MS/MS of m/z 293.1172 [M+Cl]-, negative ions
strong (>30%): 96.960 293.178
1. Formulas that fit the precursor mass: C14H18N4O (-1.0 ppm), C6H20ClFN8 (-2.1 ppm), C9H18F4N4 (+4.0 ppm); 6 CHNOPSFCl formulas within 5 ppm
2. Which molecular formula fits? C14H18N4O
3. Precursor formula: C14H18ClN4O-
4. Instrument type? Orbitrap ID-X
5. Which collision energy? merged NCE 15/20/60
